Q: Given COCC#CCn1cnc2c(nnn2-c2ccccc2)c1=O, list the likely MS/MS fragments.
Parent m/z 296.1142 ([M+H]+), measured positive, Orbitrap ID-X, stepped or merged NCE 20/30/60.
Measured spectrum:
mass: [68.0492, 114.0335, 141.0445, 168.0555, 169.0395, 181.0759, 186.0660, 207.0790, 208.0868, 236.0817, 264.0877, 296.1138]
intensity: [14, 20, 36, 62, 12, 27, 39, 49, 24, 11, 100, 23]
ion: [null, null, null, null, null, null, null, null, null, null, "C14H10N5O+", "C15H14N5O2+"]
